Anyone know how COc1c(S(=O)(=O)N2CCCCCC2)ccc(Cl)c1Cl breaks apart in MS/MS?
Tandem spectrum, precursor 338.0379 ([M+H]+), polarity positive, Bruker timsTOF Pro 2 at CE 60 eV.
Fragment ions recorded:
ProductMz;abundance
70.0653;1.00
74.0155;0.09
75.0230;0.34
77.0387;0.11
84.0810;0.25
84.9838;0.11
96.9843;0.08
98.0968;0.75
108.9839;0.12
111.0000;0.59
112.0071;0.30
112.9792;0.29
140.9746;0.26
144.9613;0.10
159.9482;0.37
190.9666;0.10
CCS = 166.3
